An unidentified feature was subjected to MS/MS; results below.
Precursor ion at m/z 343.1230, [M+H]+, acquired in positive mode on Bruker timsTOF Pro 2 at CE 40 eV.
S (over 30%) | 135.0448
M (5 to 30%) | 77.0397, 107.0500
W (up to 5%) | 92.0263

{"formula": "C17H18N4O2S", "groups": "amide; methoxy; nitrile; benzene ring; piperazine", "smiles": "c1(C)nsc(N2CCN(C(=O)c3ccc(OC)cc3)CC2)c1C#N"}
